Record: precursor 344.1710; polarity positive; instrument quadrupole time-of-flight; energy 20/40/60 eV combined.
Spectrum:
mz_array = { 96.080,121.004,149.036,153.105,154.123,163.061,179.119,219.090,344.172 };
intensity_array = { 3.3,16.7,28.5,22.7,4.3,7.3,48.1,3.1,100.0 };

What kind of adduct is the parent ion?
[M+H]+
Deduce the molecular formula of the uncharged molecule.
C17H21N5O3
What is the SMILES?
COCCN1C(=O)NC2CN(c3cc(=O)n4ccccc4n3)CCC21
